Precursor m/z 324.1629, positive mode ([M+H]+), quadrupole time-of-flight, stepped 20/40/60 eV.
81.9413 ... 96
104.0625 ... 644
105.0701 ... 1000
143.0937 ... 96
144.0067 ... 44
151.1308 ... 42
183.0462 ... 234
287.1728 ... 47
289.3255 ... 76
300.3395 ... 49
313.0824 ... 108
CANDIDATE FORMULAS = C17H25NO3S (+0.3 ppm), C10H19F6N5 (+3.6 ppm), C9H21F4N5O3 (-7.5 ppm); 27 CHNOPSFCl formulas within 10 ppm
FORMULA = C17H25NO3S
FRAGMENTS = 183.0462 C9H11O2S+; 105.0701 C8H9+; 104.0625 C8H8+
SMILES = CS(=O)(=O)Cc1cccc(CNC(=O)CC2CCCCC2)c1
NAME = 2-cyclohexyl-N-{[3-(methanesulfonylmethyl)phenyl]methyl}acetamide
